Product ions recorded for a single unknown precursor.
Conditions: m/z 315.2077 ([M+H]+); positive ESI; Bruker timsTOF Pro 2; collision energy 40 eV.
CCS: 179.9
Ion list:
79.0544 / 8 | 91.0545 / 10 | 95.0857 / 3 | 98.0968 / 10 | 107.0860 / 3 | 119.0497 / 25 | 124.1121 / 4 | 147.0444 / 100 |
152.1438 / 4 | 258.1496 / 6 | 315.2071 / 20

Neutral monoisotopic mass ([M+H]+): 315.2077 - 1.0073 = 314.2004 Da
Entry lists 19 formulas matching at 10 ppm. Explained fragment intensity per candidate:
C12H26N8S +1.0 ppm, 86%
C19H26N2O2 +3.2 ppm, 100%
C14H27ClN6 +5.9 ppm, 42%
C12H23FN8O +8.1 ppm, 39%
best_formula=C19H26N2O2 ppm_error=+3.2 rdbe=8
Annotated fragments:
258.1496 C16H20NO2+, loss of C3H7N
152.1438 C10H18N+, loss of C9H9NO2
147.0444 C9H7O2+, loss of C10H20N2
119.0497 C8H7O+, loss of C11H20N2O
98.0968 C6H12N+, loss of C13H15NO2
91.0545 C7H7+, loss of C12H20N2O2; benzyl/tropylium
79.0544 C6H7+, loss of C13H20N2O2
Substructure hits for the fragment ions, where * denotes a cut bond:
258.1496 *CCC(*)C1CCCN1C(=O)c1ccc2c(c1)COC2
152.1438 *CCCC(*)C1CCCN1CC
147.0444 *C(=O)c1ccc2c(c1)COC2
119.0497 *c1ccc2c(c1)COC2
What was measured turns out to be CCN1CCCC1C1CCCN1C(=O)c1ccc2c(c1)COC2, i.e. C19H26N2O2.
